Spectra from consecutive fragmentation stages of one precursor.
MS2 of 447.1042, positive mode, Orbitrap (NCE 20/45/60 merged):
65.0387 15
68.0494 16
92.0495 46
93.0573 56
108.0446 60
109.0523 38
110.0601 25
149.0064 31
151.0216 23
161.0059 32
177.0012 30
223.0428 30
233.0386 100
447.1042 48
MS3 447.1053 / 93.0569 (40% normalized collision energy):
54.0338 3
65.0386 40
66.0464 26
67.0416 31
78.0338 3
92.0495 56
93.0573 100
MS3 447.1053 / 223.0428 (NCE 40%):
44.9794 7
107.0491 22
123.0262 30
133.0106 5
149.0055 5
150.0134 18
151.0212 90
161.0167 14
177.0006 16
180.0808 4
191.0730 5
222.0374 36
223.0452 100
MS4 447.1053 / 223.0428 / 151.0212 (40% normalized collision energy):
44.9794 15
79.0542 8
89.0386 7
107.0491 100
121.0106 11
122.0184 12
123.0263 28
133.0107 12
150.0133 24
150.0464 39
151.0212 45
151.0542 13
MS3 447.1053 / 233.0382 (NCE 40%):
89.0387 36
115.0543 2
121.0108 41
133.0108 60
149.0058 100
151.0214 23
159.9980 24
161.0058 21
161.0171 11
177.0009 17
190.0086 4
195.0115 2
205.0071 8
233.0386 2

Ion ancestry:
C21H23N2O5S2+, minus C15H16NO5S2 gives C6H7N+
{"adduct": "[M+H]+", "formula": "C21H22N2O5S2", "smiles": "CCOC(=O)c1cc2cc(S(=O)(=O)N3CCC(OCc4ccncc4)C3)ccc2s1"}
